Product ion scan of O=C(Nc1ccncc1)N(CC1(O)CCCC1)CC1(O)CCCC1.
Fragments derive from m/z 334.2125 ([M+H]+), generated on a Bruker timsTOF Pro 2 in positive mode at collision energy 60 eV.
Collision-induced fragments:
77.0388 (27), 78.0338 (52), 79.0544 (126), 81.0700 (253), 93.0449 (43), 95.0608 (427), 98.0969 (48), 121.0402 (999)
Ion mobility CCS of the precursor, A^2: 186.4
